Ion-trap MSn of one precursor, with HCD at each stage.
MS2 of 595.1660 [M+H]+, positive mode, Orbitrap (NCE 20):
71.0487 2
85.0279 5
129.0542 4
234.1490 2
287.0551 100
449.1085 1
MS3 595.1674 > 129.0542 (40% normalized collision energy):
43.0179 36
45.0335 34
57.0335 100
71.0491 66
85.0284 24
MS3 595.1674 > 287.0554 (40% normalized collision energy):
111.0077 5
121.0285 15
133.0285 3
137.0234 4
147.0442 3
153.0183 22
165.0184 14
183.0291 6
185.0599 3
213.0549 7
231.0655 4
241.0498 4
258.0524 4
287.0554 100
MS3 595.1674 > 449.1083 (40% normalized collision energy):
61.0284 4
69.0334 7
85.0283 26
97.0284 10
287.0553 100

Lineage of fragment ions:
C27H31O15+ -(C21H22O12)-> C6H9O3+
C27H31O15+ -(C12H20O9)-> C15H11O6+
C27H31O15+ -(C6H10O4)-> C21H21O11+
Which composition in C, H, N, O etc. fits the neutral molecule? C27H30O15. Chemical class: Flavonoids / Flavonoid glycosides. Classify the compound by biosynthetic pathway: Shikimates and Phenylpropanoids; Flavonoids; Flavonols. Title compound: Kaempferol-3-glucorhamnoside. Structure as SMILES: CC1OC(OC2C(Oc3c(-c4ccc(O)cc4)oc4cc(O)cc(O)c4c3=O)OC(CO)C(O)C2O)C(O)C(O)C1O.
